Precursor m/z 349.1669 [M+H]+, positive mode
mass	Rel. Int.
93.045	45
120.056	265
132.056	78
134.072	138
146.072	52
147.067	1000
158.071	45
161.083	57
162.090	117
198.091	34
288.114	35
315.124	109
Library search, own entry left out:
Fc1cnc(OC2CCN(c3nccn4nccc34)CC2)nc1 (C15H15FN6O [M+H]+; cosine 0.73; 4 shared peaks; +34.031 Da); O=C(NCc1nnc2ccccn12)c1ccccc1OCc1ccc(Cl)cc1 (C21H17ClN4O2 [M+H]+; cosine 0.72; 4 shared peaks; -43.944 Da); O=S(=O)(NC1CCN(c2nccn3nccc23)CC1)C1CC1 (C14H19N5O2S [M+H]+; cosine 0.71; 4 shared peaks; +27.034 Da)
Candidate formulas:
C13H20N10S (+0.9 ppm), C20H20N4O2 (+2.9 ppm), C9H26ClFN8OS (-7.6 ppm), C13H25N4O5P (+9.7 ppm), C18H19F3N4 (+9.9 ppm); 60 CHNOPSFCl formulas within 10 ppm
Which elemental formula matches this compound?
C20H20N4O2
Precursor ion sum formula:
C20H21N4O2+
Major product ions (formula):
147.067 C7H7N4+; 134.072 C7H8N3+; 120.056 C6H6N3+
Please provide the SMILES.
c1cc2nc(CNC(=O)c3oc4c(C)ccc(C)c4c3C)n(C)c2cn1
Proposed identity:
3,4,7-trimethyl-N-({3-methyl-3H-imidazo[4,5-c]pyridin-2-yl}methyl)-1-benzofuran-2-carboxamide
Instrument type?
Bruker timsTOF Pro 2
Which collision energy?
60 eV
Collision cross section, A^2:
194.6
